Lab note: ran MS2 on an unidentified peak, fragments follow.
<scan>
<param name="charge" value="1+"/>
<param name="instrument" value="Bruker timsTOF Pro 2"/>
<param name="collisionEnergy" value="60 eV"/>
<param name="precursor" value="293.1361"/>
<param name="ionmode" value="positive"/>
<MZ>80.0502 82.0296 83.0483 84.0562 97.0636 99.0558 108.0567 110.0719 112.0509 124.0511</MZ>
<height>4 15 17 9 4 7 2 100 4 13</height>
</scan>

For [M+H]+ the neutral molecule weighs 293.1361 - 1.0073 = 292.1288.
Accurate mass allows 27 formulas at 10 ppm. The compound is C12H16N6O3 (+1.5 ppm, 8 rings plus double bonds).
Sub-formulas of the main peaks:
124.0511 C5H6N3O+, loss of C7H11N3O2
110.0719 C5H8N3+, loss of C7H9N3O3
99.0558 C4H7N2O+, loss of C8H10N4O2
84.0562 C3H6N3+, loss of C9H11N3O3
82.0296 C4H4NO+, loss of C8H13N5O2
Candidate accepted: Cn1cc(OC2COCC2NC(=O)c2cnnn2C)cn1, C12H16N6O3.
